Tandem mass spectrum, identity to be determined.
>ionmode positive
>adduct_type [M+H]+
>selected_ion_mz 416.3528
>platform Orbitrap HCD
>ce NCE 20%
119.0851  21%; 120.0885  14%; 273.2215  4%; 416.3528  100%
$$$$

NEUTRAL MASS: 415.3450
PRECURSOR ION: C27H46NO2+
FORMULA: C27H45NO2
RDBE: 6
NAME: Tomatidine
SMILES: CC1CCC2(NC1)OC1CC3C4CCC5CC(O)CCC5(C)C4CCC3(C)C1C2C
